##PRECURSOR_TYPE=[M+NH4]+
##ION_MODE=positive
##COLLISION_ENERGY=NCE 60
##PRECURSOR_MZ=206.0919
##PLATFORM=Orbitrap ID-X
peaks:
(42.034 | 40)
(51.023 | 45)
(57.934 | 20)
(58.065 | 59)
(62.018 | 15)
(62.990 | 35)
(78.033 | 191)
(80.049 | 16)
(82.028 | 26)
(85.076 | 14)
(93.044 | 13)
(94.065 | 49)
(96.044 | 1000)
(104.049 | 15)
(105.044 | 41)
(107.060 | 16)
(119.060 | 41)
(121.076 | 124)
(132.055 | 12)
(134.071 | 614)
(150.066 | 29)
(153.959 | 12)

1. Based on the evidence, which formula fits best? C10H8N2O2
2. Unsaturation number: 8
3. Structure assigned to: 4-(1H-Imidazol-4-yl)benzoic Acid
4. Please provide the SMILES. O=C(O)c1ccc(-c2cnc[nH]2)cc1
